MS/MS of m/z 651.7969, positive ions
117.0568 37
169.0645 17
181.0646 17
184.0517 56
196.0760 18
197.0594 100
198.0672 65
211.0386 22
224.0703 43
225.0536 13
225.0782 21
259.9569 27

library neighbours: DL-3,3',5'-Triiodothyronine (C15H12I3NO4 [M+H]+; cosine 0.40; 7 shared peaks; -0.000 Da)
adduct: [M+H]+
formula: C15H12I3NO4
fragments: 259.9569 C8H7INO+
class: Carboxylic acids and derivatives / Amino acids, peptides, and analogues
np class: Amino acids and Peptides / Small peptides / Aminoacids
groups: carboxylic acid, phenol, primary amine, benzene ring
smiles: NC(Cc1cc(I)c(Oc2ccc(O)c(I)c2)c(I)c1)C(=O)O
name: liothyronine
reported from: Homo sapiens
instrument: Orbitrap ID-X
collision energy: NCE 60
